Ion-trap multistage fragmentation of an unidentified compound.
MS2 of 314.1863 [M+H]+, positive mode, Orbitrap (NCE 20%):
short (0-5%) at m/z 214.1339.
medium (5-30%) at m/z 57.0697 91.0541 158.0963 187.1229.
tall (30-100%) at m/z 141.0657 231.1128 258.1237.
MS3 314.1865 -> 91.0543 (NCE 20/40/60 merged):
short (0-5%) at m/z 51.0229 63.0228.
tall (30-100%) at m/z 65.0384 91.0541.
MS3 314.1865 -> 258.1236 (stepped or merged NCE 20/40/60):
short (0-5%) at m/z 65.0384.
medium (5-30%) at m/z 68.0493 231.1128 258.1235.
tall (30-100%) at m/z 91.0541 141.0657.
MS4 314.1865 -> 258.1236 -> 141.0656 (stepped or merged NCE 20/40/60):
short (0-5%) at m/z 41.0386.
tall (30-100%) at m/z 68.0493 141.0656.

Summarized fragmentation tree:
C18H24N3O2+ -(C11H17N3O2)-> C7H7+
C18H24N3O2+ -(C4H8)-> C14H16N3O2+
{"formula": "C18H23N3O2", "smiles": "C(C)(C)(C)OC(=O)N1CC2CC1C(C#N)N2Cc1ccccc1"}
